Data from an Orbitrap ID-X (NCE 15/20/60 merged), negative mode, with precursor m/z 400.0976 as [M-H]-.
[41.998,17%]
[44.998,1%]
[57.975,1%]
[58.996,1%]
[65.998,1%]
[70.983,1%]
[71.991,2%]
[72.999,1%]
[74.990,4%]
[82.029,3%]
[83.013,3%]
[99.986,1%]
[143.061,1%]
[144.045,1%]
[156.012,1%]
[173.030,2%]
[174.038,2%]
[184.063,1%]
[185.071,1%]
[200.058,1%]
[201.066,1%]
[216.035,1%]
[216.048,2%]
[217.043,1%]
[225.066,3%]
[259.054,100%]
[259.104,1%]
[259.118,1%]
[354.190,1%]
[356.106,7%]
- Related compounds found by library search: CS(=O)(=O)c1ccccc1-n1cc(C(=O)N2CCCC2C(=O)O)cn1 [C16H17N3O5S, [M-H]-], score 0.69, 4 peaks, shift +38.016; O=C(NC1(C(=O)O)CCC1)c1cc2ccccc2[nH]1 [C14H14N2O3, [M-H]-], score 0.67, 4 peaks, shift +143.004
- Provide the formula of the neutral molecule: C19H19N3O5S
- Can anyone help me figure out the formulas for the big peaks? 356.106 C18H18N3O3S-; 259.054 C13H11N2O2S-; 225.066 C13H9N2O2-; 82.029 C4H4NO-; 41.998 CNO-
- Neutral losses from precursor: CO2 (carbon dioxide) to 356.106
- Any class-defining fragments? 41.998 = cyanate
- Predicted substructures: carboxylic acid; amide; lactam; thioether; benzene ring
- Resolved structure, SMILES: Cc1onc(-c2ccccc2)c1C(=O)NC1C(=O)N2C1SC(C)(C)C2C(=O)O
- Identify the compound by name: oxacillin
